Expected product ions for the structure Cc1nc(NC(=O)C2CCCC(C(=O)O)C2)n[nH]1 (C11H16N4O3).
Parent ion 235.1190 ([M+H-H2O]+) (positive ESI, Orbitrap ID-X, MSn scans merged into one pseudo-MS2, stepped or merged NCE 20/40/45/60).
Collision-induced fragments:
(42.034 | 9) <C2H4N+>; (57.045 | 8); (58.040 | 4); (69.008 | 15); (79.054 | 3) <C6H7+>; (81.070 | 14) <C6H9+>; (82.040 | 12) <C3H4N3+>; (99.066 | 36) <C3H7N4+>; (125.046 | 100) <C4H5N4O+>; (189.113 | 5) <C10H13N4+>; (207.124 | 11) <C10H15N4O+>; (235.119 | 69) <C11H15N4O2+>
